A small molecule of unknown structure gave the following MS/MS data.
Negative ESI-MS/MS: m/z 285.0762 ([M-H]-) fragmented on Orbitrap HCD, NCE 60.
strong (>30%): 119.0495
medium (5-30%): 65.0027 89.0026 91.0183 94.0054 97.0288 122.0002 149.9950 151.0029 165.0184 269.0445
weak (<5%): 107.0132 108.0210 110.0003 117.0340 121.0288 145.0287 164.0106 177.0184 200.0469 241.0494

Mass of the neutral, [M-H]- basis: 285.0762 + 1.0073 = 286.0835 Da
5 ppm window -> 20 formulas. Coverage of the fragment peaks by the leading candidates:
C10H15N4O4P +1.3 ppm, 96%
C14H16F2O2S -1.5 ppm, 100%
C16H14O5 -2.3 ppm, 100%
C7H16FN4O5P -2.6 ppm, 89%
C9H11FN6O4 +3.1 ppm, 96%
Candidate C16H14O5 preferred (-2.3 ppm, RDBE 10); candidates such as C14H16F2O2S achieve the same coverage only with more heteroatom kinds.
Interpreting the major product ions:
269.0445 C15H9O5-, loss of CH4
151.0029 C7H3O4-, loss of C9H10O
149.9950 C7H2O4-, loss of C9H11O
122.0002 C6H2O3-, loss of C10H11O2
119.0495 C8H7O-, loss of C8H6O4
97.0288 C5H5O2-, loss of C11H8O3
94.0054 C5H2O2-, loss of C11H11O3
91.0183 C6H3O-, loss of C10H10O4
89.0026 C6HO-, loss of C10H12O4
The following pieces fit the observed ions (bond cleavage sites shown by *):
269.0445 *Oc1cc(O)cc(O)c1C(=O)C=Cc1ccc(O)cc1
151.0029 *Oc1cc(O)cc(O)c1C(*)=O
149.9950 *Oc1cc(O)cc(O)c1C(*)=O
122.0002 *Oc1cc(O)cc(O)c1*
Identified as Helichrysetin (C16H14O5); SMILES: O(C)c1cc(O)cc(O)c1C(=O)C=Cc1ccc(O)cc1
NP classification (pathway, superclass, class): Shikimates and Phenylpropanoids; Flavonoids
